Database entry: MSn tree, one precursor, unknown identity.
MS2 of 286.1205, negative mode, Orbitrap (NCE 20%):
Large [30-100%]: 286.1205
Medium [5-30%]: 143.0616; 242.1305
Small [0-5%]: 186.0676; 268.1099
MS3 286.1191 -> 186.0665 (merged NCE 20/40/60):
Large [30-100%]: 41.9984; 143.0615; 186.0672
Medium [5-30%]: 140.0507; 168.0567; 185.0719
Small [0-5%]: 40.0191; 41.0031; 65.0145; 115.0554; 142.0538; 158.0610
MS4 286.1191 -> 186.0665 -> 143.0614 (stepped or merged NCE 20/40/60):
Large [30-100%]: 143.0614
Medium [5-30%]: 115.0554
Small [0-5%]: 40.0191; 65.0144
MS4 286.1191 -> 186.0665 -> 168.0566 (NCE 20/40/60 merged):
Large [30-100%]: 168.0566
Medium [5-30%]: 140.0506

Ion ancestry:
C15H16N3O3- -(C5H8O2)-> C10H8N3O- -(CHNO)-> C9H7N2-
C15H16N3O3- -(C5H8O2)-> C10H8N3O- -(H2O)-> C10H6N3-
What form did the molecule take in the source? [M-H]-. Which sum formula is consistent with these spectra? C15H17N3O3. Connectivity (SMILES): c1(-c2ccc(C(=O)NCCCCC(=O)O)cc2)ccn[nH]1.
